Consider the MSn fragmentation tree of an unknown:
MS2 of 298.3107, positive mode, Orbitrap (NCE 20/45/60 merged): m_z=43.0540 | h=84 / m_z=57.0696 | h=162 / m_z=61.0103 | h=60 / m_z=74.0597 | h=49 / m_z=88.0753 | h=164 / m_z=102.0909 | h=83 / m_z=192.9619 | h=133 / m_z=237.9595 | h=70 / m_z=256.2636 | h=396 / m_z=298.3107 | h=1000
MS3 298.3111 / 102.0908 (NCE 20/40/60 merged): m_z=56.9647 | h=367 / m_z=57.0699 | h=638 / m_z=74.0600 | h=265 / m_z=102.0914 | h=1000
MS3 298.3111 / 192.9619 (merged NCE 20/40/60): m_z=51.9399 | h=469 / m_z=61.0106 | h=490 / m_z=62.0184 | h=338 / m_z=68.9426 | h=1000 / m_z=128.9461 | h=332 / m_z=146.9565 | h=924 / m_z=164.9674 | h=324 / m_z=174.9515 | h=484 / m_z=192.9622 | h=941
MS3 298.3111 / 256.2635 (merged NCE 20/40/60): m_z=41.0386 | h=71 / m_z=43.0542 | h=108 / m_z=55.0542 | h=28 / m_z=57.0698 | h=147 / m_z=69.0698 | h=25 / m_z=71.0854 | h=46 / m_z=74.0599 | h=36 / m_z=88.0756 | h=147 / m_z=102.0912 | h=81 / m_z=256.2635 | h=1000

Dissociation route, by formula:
C19H40NO+, minus C14H28 gives C5H12NO+
C19H40NO+, minus C3H6 gives C16H34NO+
ADDUCT	[M+H]+
FORMULA	C19H39NO
CLASS	Lipids and lipid-like molecules / Fatty Acyls
SMILES	CCCCCCCCCCCCCCCC(=O)NC(C)C
NAME	Palmitoylisopropylamide
